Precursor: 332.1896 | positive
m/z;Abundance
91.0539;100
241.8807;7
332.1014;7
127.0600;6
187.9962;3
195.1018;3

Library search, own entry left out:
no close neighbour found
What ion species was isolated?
[M+H]+
Formula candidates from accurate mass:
C16H29NO4S (+1.8 ppm), C13H27F2NO6 (+5.1 ppm), C12H25N7O2S (+9.9 ppm); 25 CHNOPSFCl formulas within 10 ppm
Give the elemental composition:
C16H29NO4S
Which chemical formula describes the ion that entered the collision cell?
C16H30NO4S+
RDB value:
3
Structure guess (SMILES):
CC1CCCCC1OCCNC(=O)C1(S(C)(=O)=O)CCCC1
Name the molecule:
1-methanesulfonyl-N-{2-[(2-methylcyclohexyl)oxy]ethyl}cyclopentane-1-carboxamide
MS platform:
Bruker timsTOF Pro 2
Which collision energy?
60 eV
Collision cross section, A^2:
189.6
